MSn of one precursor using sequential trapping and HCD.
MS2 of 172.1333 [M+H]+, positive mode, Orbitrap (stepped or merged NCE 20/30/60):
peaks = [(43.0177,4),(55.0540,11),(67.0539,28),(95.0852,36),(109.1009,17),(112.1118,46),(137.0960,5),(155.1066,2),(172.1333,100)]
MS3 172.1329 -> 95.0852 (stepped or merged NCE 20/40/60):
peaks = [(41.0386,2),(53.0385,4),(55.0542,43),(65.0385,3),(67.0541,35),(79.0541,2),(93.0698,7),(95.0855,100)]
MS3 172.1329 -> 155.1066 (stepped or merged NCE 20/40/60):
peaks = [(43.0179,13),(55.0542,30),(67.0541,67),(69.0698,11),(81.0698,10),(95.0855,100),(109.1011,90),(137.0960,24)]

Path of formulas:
C9H18NO2+ -(C2H7NO2)-> C7H11+
C9H18NO2+ -(H3N)-> C9H15O2+
Question: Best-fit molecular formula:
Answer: C9H17NO2
Question: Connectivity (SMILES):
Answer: CC1(C)CCC(C)(CC(=O)O)N1
